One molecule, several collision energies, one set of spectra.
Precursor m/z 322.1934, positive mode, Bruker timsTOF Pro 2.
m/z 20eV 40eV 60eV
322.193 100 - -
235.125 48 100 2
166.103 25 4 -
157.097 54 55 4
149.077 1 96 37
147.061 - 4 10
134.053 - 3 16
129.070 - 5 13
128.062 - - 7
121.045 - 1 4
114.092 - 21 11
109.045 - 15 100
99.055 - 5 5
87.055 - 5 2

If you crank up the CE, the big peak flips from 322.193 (C17H25FN3O2+) to 109.045 (C7H6F+).
Question: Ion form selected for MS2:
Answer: [M+H]+
Question: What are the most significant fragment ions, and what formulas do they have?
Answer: 235.125 C13H16FN2O+, 166.103 C10H13FN+, 157.097 C7H13N2O2+, 149.077 C10H10F+, 147.061 C10H8F+, 134.053 C9H7F+, 129.070 C10H9+, 114.092 C6H12NO+
Question: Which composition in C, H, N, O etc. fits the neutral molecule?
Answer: C17H24FN3O2
Question: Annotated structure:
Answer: O=C(NCCN1CCOCC1)N1CCCC1c1cccc(F)c1
